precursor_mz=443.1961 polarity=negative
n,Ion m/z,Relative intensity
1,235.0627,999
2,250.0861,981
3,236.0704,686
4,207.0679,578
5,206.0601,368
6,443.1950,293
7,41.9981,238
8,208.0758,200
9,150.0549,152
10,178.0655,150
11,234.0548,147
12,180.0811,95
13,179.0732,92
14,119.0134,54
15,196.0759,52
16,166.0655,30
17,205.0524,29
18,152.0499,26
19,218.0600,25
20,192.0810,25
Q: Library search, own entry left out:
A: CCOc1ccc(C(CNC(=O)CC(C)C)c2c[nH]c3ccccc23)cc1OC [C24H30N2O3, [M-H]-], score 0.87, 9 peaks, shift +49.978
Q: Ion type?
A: [M-H]-
Q: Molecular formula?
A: C27H28N2O4
Q: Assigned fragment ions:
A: 250.0861 C16H12NO2-; 150.0549 C8H8NO2-; 41.9981 CNO-
Q: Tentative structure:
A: C(=O)(NCC(c1ccc(OCC)c(OC)c1)c1c[nH]c2ccccc12)c1ccc(OC)cc1
Q: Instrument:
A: Orbitrap ID-X, MSn scans merged into one pseudo-MS2
Q: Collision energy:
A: stepped or merged NCE 20/40/45/60
